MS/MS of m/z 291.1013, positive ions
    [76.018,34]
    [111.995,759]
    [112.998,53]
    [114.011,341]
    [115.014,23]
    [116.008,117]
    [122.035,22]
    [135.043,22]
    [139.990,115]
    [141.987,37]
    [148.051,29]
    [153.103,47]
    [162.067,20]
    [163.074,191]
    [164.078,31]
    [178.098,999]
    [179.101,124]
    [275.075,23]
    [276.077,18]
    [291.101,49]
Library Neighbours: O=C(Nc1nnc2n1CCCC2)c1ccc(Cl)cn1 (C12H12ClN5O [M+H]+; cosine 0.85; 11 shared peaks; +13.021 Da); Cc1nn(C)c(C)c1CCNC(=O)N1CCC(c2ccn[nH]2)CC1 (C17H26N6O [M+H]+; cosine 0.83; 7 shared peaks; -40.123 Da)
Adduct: [M+H]+
Neutral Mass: 290.0934
Candidate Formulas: C14H15ClN4O (+2.0 ppm), C11H21ClF2O2S (+7.4 ppm), C10H21Cl2FN2O2 (-8.2 ppm); 50 CHNOPSFCl formulas within 10 ppm
Formula: C14H15ClN4O
Smiles: CC(C)(C)c1ccc(NC(=O)c2cc(Cl)ccn2)nn1
Instrument: Bruker timsTOF Pro 2
Collision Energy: 40 eV
Ccs: 170.4
